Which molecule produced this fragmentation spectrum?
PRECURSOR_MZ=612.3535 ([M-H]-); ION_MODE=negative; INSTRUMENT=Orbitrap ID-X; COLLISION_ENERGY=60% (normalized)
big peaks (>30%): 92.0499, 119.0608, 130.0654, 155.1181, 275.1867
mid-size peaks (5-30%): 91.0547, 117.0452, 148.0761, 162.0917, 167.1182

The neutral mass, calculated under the [M-H]- assumption, is 612.3535 + 1.0073 = 613.3608 Da.
5 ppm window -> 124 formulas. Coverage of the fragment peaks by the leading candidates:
C30H52ClN5O6 +0.3 ppm, 100%
C29H52N5O7P +0.6 ppm, 100%
C34H46F3N5O2 +0.7 ppm, 100%
C36H47N5O4 -3.3 ppm, 100%
Equal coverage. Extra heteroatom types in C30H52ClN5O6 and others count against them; C36H47N5O4 stands (-3.3 ppm, RDBE 16).
Formulas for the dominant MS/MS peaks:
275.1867 C15H23N4O-, loss of C21H23NO3
167.1182 C9H15N2O-, loss of C27H31N3O3
155.1181 C8H15N2O-, loss of C28H31N3O3
148.0761 C9H10NO-, loss of C27H36N4O3
130.0654 C9H8N-, loss of C27H38N4O4
119.0608 C7H7N2-, loss of C29H39N3O4
92.0499 C6H6N-, loss of C30H40N4O4
Candidate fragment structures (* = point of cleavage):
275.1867 *N1CCN(Cc2cccnc2)CC1C(=O)NC(C)(C)C
148.0761 *NC1c2ccccc2CC1O
130.0654 *NC1c2ccccc2CC1*
92.0499 *Cc1cccnc1
Best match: indinavir (C36H47N5O4), SMILES CC(C)(C)NC(=O)C1CN(Cc2cccnc2)CCN1CC(O)CC(Cc1ccccc1)C(=O)NC1c2ccccc2CC1O
Which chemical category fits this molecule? Amino acids, peptides, and analogues
